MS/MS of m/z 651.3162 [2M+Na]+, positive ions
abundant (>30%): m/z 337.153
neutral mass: 314.1630
formula: C18H22N2O3
fragments: 337.153 C18H22N2NaO3+
instrument: Bruker timsTOF Pro 2
collision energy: 40 eV
ccs: 260.4
